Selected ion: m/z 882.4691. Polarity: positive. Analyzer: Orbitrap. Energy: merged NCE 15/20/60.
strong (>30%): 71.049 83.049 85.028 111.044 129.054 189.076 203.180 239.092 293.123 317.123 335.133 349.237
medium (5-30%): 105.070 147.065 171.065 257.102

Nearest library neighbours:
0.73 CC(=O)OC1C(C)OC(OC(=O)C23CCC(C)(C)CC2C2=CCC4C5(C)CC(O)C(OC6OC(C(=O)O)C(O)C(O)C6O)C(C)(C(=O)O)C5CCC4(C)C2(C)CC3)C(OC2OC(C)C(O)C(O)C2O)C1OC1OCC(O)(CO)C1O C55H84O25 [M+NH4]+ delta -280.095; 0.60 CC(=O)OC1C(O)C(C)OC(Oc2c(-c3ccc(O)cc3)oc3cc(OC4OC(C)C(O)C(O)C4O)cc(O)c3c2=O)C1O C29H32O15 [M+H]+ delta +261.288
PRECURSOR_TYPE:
[M+NH4]+
Mass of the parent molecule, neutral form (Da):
864.4355
Formula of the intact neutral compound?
C41H68O19
Top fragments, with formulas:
203.180 C15H23+; 189.076 C8H13O5+; 83.049 C5H7O+
Which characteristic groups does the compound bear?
ester; alcohol
Suggested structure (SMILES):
C=CC(C)(O)CCC=C(C)CCC=C(C)COC1OC(C)C(OC2OC(C)C(OC3OC(C)C(OC4OC(C)C(OC(C)=O)C(O)C4O)C(O)C3O)C(O)C2O)C(O)C1O
